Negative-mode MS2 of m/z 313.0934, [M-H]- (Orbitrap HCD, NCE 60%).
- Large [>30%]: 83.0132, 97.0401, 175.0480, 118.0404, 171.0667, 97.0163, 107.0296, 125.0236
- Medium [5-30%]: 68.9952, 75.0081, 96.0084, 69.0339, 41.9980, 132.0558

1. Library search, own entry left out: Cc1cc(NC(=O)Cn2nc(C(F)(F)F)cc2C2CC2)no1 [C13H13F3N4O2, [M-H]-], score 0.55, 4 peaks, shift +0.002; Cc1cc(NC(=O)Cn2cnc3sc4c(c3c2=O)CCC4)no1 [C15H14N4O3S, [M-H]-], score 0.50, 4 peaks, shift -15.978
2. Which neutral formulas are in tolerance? C10H14F4N4O3 (+1.5 ppm), C9H23N4O2PS2 (+2.1 ppm), C15H14N4O4 (-2.6 ppm), C14H22Cl2F2O (-2.9 ppm); 24 CHNOPSFCl formulas within 5 ppm
3. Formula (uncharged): C15H14N4O4
4. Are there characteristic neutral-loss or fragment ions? 41.9980 = cyanate
5. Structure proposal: C(NC(=O)COc1coc(C)cc1=O)c1nnc2ccccn12
